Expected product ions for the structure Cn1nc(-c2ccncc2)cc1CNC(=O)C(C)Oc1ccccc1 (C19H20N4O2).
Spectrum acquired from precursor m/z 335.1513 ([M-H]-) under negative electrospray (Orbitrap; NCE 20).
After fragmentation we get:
short (<5%) | 241.108, 71.013
medium (5-30%) | 93.034, 335.150, 202.061
tall (>30%) | 158.072, 263.129, 73.029
